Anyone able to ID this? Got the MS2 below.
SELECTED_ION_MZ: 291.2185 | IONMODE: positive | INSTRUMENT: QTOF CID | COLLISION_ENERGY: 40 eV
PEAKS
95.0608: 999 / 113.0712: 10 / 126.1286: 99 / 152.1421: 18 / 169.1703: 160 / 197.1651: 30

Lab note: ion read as [M+H]+, so M = 291.2185 - 1.0073 = 290.2112 Da.
Within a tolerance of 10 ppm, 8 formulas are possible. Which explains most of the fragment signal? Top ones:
C16H26N4O +1.9 ppm, 100%
C13H27FN4O2 -2.0 ppm, 24%
C14H31N2O2P -3.8 ppm, 24%
C9H23FN10 +7.3 ppm, 87%
m/z 169.1703 cannot arise from C9H23FN10, but from C16H26N4O it is readily C10H21N2+.
Since C16H26N4O explains more fragment intensity than any rival, it was chosen (+1.9 ppm, RDBE 6).
Identify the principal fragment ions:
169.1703 C10H21N2+, loss of C6H6N2O
126.1286 C8H16N+, loss of C8H11N3O
95.0608 C5H7N2+, loss of C11H20N2O
Q: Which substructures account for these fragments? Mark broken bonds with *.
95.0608 *Cc1c[nH]nc1C
With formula C16H26N4O, the structure that explains the spectrum is Cc1n[nH]cc1CN1CCNC(=O)C1CC1CCCCC1.
